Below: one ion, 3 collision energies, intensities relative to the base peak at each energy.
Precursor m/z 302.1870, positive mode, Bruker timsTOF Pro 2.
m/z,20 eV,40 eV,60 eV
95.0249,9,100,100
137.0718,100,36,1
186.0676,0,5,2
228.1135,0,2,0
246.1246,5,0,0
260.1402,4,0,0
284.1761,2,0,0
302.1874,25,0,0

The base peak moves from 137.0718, C7H9N2O+, at the lowest energy to 95.0249, C4H3N2O+, at the highest.
adduct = [M+H]+
fragments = 137.0718 C7H9N2O+; 95.0249 C4H3N2O+
formula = C17H23N3O2
smiles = CCC(C)Oc1ccc(NC(=O)c2ccn(C(C)C)n2)cc1
name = N-[4-(butan-2-yloxy)phenyl]-1-(propan-2-yl)-1H-pyrazole-3-carboxamide
